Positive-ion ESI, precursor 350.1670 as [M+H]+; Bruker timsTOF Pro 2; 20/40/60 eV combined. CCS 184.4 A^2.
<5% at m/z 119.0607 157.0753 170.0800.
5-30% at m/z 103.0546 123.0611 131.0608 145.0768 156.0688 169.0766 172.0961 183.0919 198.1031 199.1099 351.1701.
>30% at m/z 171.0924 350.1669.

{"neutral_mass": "349.1590", "precursor_ion": "C21H21FN3O+", "formula": "C21H20FN3O", "rdbe": "13", "smiles": "CC(C(=O)N1CC=C(c2c[nH]c3ncccc23)CC1)c1cccc(F)c1", "name": "2-(3-fluorophenyl)-1-(4-{1H-pyrrolo[2,3-b]pyridin-3-yl}-1,2,3,6-tetrahydropyridin-1-yl)propan-1-one"}
